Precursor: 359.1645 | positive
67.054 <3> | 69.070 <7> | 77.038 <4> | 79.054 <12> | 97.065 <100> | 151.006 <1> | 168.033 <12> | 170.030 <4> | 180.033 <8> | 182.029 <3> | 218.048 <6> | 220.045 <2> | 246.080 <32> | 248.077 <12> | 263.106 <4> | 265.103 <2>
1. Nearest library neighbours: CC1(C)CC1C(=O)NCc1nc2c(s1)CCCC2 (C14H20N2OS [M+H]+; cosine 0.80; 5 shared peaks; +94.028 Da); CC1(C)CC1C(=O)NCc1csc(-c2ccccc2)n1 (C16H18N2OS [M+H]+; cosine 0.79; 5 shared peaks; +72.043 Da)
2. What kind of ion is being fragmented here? [M+H]+
3. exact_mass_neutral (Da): 358.1560
4. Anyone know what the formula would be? C19H23ClN4O
5. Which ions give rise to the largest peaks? 246.080 C13H13ClN3+; 97.065 C6H9O+; 79.054 C6H7+
6. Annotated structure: Cc1nc(N2CC3CC(NC(=O)C4CC4(C)C)C3C2)c(Cl)cc1C#N
7. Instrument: Bruker timsTOF Pro 2
8. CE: 40 eV
9. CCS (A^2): 186.7
